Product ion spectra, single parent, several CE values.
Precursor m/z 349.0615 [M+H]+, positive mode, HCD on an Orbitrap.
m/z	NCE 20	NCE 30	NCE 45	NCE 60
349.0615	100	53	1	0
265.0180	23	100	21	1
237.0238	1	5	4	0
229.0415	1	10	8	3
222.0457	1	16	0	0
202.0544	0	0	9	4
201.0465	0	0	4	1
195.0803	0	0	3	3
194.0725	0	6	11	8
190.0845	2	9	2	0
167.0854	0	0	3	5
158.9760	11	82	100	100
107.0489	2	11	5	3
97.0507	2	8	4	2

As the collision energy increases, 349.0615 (C16H15Cl2N4O+) gives way to 158.9760 (C7H5Cl2+) as the dominant ion.
Product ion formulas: 265.0180 C14H11Cl2O+, 229.0415 C14H10ClO+, 158.9760 C7H5Cl2+, 107.0489 C7H7O+. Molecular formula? C16H14Cl2N4O. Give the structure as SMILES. Clc1ccc(COc2cccc(CNc3ncn[nH]3)c2)c(Cl)c1. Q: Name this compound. N-{3-[(2,4-dichlorobenzyl)oxy]benzyl}-1H-1,2,4-triazol-3-amine.
